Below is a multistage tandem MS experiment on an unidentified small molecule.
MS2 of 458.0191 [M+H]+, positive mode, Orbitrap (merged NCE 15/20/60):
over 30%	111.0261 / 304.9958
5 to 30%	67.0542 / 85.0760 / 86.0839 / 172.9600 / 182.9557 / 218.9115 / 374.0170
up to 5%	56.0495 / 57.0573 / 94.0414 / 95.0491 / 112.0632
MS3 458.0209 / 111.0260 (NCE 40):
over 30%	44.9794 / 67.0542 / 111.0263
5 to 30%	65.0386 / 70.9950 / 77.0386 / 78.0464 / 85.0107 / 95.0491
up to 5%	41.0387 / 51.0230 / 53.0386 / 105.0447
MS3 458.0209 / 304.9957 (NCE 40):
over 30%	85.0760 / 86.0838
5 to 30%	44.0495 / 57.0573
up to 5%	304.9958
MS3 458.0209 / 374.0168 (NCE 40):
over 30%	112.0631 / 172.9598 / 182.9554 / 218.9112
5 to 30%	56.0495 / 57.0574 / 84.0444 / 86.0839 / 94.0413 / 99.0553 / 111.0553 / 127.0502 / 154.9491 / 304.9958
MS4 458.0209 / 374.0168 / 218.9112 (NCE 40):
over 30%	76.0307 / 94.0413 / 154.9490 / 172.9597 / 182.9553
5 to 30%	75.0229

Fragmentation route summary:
C17H21BrN3O3S2+, minus C11H14BrN3O3S gives C6H7S+
C17H21BrN3O3S2+, minus C7H7NOS gives C10H14BrN2O2S+
C17H21BrN3O3S2+, minus C4H4S gives C13H17BrN3O3S+, minus C7H13N3O gives C6H4BrO2S+
1. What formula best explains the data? C17H20BrN3O3S2
2. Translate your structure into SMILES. C1CN(C(=O)NC(C)c2cccs2)CCN1S(=O)(=O)c1cccc(Br)c1
